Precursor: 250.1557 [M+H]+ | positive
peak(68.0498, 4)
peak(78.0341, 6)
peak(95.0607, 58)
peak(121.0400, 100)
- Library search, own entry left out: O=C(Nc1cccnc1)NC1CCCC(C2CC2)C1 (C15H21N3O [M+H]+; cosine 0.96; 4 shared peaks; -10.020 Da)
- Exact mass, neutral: 249.1477
- Elemental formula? C13H19N3O2
- Any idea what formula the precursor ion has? C13H20N3O2+
- Annotated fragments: 121.0400 C6H5N2O+, 95.0607 C5H7N2+, 78.0341 C5H4N+, 68.0498 C4H6N+
- Molecular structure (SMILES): CC1(CO)CCCC1NC(=O)Nc1cccnc1
- Give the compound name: 3-[2-(hydroxymethyl)-2-methylcyclopentyl]-1-(pyridin-3-yl)urea
- MS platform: Bruker timsTOF Pro 2
- CE: 40 eV
- Collision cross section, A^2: 160.5
